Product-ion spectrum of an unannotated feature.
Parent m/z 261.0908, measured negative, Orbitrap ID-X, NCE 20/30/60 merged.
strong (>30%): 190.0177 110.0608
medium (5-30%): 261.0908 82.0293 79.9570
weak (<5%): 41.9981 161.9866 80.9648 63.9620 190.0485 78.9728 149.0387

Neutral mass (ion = [M-H]-): 261.0908 + 1.0073 = 262.0981 Da.
Searched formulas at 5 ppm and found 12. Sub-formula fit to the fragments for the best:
C11H11FN6O +0.9 ppm, 91%
C10H18N2O4S -2.5 ppm, 99%
C8H12F2N6O2 -3.4 ppm, 91%
m/z 79.9570 is explained by C10H18N2O4S as O3S-; no subformula of C11H11FN6O matches it.
Given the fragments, C10H18N2O4S is the most plausible formula (-2.5 ppm; RDBE 3).
Assign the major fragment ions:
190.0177 C6H8NO4S-, loss of pyrrolidine (C4H9N)
161.9866 C4H4NO4S-, loss of C6H13N
110.0608 C6H8NO-, loss of C4H9NO3S
82.0293 C4H4NO-, loss of C6H13NO3S
79.9570 O3S-, loss of C10H17N2O
Structural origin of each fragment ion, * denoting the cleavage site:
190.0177 *S(=O)(=O)NC1CCC(C(=O)O)C1
110.0608 *NC1CCC(C(*)=O)C1
The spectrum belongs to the C10H18N2O4S compound O=S(=O)(NC1CCC(C(=O)O)C1)N1CCCC1.
Caveat: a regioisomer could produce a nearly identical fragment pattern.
